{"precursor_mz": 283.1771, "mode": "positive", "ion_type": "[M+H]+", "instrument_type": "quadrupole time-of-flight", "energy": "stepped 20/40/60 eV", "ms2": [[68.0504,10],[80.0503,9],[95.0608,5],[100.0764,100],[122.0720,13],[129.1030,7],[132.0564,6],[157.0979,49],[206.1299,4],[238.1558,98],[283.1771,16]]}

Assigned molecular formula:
C13H22N4O3
Which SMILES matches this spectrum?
COC1CC(C(N)=O)N(Cc2noc(C(C)(C)C)n2)C1
Compound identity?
(2S,4S)-1-[(5-tert-butyl-1,2,4-oxadiazol-3-yl)methyl]-4-methoxypyrrolidine-2-carboxamide
